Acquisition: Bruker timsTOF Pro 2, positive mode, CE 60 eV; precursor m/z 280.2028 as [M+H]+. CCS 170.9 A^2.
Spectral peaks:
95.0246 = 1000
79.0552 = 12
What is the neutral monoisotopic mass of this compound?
279.1947
State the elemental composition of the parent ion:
C15H26N3O2+
m/z 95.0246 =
C4H3N2O+
Write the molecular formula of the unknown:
C15H25N3O2
Assigned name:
N-[1-(1-methoxycyclobutyl)ethyl]-1-(2-methylpropyl)-1H-pyrazole-4-carboxamide
Q: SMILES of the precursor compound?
CC(C)Cn1cc(C(=O)NC(C)C2(OC)CCC2)cn1
